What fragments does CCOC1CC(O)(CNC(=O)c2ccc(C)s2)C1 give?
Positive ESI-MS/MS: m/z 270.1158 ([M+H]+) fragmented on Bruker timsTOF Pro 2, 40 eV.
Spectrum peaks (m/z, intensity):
Less abundant: 82.0651 [C5H8N+]	97.0106 [C5H5S+] | Abundant: 125.0059 [C6H5OS+]
Collision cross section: 161.2
